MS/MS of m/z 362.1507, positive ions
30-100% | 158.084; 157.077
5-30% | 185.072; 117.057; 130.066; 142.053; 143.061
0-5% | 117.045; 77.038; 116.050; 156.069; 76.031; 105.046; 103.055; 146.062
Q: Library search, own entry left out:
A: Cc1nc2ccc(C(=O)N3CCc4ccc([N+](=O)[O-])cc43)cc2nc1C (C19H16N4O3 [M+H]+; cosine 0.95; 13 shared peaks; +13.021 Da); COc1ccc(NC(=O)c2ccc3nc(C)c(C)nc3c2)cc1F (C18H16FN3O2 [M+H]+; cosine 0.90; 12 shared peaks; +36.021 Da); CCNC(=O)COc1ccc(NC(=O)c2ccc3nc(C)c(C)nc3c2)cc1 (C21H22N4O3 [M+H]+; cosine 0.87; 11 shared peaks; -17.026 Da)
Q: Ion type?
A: [M+H]+
Q: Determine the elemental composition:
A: C21H19N3O3
Q: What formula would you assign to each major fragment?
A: 185.072 C11H9N2O+, 158.084 C10H10N2+, 157.077 C10H9N2+, 143.061 C9H7N2+, 142.053 C9H6N2+, 130.066 C9H8N+, 117.057 C8H7N+
Q: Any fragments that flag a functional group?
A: 77.038 = phenyl
Q: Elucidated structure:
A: COC(=O)c1ccc2c(c1)CCN2C(=O)c1ccc2nc(C)c(C)nc2c1
Q: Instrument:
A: Bruker timsTOF Pro 2
Q: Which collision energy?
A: 60 eV
Q: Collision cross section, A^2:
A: 197.0
